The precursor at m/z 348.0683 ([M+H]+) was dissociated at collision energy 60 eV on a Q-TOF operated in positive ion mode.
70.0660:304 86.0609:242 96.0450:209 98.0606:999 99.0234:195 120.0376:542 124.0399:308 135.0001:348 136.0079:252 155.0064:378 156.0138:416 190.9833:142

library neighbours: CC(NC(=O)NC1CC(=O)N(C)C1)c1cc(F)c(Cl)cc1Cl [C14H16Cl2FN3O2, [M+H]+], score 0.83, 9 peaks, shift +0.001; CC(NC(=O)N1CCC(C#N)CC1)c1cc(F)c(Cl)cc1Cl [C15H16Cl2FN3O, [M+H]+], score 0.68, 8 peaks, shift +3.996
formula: C14H16Cl2FN3O2
fragments: 156.0138 C8H6ClF+; 120.0376 C8H5F+; 98.0606 C5H8NO+
rdbe: 7
smiles: c1(C(C)NC(=O)N2CCC(C(N)=O)C2)cc(F)c(Cl)cc1Cl
